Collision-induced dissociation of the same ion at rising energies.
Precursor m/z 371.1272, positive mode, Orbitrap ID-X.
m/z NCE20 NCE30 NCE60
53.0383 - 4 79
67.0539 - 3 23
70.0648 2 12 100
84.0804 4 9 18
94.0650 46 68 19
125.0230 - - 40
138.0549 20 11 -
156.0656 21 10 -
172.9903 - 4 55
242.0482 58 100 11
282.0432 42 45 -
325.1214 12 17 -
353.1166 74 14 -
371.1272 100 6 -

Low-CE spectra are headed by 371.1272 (C16H23N2O6S+); high-CE spectra are headed by 70.0648 (C4H8N+).
1. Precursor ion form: [M+H]+
2. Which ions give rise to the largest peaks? 353.1166 C16H21N2O5S+; 325.1214 C15H21N2O4S+; 282.0432 C12H12NO5S+; 242.0482 C10H12NO4S+; 172.9903 C6H5O4S+; 156.0656 C7H10NO3+; 138.0549 C7H8NO2+; 125.0230 C6H5O3+
3. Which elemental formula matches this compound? C16H22N2O6S
4. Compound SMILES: Cc1oc(C(=O)N2CCCC(C(=O)O)C2)cc1S(=O)(=O)N1CCCC1
